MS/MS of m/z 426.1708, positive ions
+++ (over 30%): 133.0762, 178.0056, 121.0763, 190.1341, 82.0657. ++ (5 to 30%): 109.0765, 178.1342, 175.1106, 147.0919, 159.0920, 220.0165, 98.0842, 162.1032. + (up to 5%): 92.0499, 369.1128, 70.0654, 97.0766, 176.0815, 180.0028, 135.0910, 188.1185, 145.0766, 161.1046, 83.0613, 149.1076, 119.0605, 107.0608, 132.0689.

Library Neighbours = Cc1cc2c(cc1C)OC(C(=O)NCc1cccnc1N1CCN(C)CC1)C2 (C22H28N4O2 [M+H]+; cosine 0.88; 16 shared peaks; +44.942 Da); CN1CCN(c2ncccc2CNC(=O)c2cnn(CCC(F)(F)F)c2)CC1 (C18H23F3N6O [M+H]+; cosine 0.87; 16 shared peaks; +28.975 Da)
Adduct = [M+H]+
Neutral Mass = 425.1619
Candidate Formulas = C12H31Cl2FN7O2P (-0.6 ppm), C18H30Cl2FN3O3 (-3.1 ppm), C22H24ClN5O2 (+3.9 ppm); 159 CHNOPSFCl formulas within 10 ppm
Formula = C22H24ClN5O2
Groups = amide; tertiary amine; benzene ring; pyridine; piperazine; aryl chloride
Smiles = Cc1onc(-c2ccccc2Cl)c1C(=O)NCc1cccnc1N1CCN(C)CC1
Instrument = Bruker timsTOF Pro 2
Collision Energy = 40 eV
Ccs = 192.5
